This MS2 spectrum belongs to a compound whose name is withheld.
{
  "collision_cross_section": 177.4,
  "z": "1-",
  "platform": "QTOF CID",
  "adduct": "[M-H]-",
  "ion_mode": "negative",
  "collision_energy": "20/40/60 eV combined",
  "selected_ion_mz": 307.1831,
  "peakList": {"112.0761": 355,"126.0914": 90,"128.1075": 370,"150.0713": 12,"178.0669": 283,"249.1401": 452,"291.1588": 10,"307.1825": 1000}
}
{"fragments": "178.0669 C10H9FNO-, 128.1075 C7H14NO-, 112.0761 C6H10NO-", "formula": "C17H25FN2O2", "smiles": "CC(C)(O)C1CCCN1C(=O)NCCCc1cccc(F)c1", "name": "N-[3-(3-fluorophenyl)propyl]-2-(2-hydroxypropan-2-yl)pyrrolidine-1-carboxamide"}
